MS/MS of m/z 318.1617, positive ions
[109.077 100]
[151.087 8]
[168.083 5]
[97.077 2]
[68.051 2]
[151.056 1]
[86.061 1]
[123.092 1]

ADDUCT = [M+H]+
CANDIDATE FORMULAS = C8H22F2N7O2P (+1.1 ppm), C17H20FN3O2 (+1.5 ppm), C11H26Cl2FN5 (-1.6 ppm), C11H22F3N3O4 (-5.7 ppm), C14H24FN3O2S (-9.2 ppm); 30 CHNOPSFCl formulas within 10 ppm
FORMULA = C17H20FN3O2
PRECURSOR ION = C17H21FN3O2+
SMILES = n1[nH]c(C)c(CCC(=O)N2CCOc3ccc(F)cc3C2)c1C
INSTRUMENT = Bruker timsTOF Pro 2
COLLISION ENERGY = 40 eV
CCS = 169.0
